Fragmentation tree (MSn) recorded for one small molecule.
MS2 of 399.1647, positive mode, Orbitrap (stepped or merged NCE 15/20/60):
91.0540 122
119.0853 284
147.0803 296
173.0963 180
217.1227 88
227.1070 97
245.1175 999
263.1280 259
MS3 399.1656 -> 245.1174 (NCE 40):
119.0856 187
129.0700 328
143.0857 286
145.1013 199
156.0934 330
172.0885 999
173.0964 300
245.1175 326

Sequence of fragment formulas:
C19H27O9+ -(C4H10O6)-> C15H17O3+
ADDUCT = [M+H]+
FORMULA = C19H26O9
SMILES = C=C(COC(=O)C(O)C(O)CO)C12OC1C1(C)C(=CC2=O)C(O)C(O)CC1C
